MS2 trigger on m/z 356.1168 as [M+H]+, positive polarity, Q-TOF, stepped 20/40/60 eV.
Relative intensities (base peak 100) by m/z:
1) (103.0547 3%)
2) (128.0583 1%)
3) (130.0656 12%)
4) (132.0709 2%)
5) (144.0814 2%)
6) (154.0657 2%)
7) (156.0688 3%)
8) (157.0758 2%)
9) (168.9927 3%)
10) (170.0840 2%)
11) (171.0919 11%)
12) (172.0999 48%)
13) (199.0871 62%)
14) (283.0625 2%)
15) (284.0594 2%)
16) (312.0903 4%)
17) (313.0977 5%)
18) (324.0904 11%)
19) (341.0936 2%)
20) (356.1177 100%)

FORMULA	C19H18ClN3O2
SMILES	COc1ccc(Cl)cc1NC(=O)c1ccc(-n2nc(C)cc2C)cc1
